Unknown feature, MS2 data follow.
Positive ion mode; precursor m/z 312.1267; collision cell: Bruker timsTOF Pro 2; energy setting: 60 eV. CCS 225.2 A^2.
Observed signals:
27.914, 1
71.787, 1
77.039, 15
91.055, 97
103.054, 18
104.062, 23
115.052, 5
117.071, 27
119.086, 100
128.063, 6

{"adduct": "[M+H]+", "neutral_mass": "311.1191", "precursor_ion": "C15H22NO4S+", "fragments": "119.086 C9H11+, 117.071 C9H9+, 91.055 C7H7+", "diagnostic_ions": "91.055 = benzyl/tropylium; 77.039 = phenyl", "formula": "C15H21NO4S", "rdbe": "6", "groups": "ester, tertiary amine, benzene ring", "smiles": "Cc1ccc(C)c(COC(=O)CN2CCS(=O)(=O)CC2)c1"}
